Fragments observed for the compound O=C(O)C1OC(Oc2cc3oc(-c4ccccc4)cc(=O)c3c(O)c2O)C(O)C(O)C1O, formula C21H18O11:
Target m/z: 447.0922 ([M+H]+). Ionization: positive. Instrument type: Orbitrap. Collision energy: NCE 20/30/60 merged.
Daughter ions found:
mz	Height	annotation
103.0538	0.03
123.0073	0.06	C6H3O3+
169.0130	0.03
225.0546	0.02	C14H9O3+
253.0497	0.05	C15H9O4+
271.0604	1.00	C15H11O5+
